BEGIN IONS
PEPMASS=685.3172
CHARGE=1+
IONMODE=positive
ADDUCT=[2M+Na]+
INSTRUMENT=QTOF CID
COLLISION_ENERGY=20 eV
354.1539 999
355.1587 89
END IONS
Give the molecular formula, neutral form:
C16H21N5O3
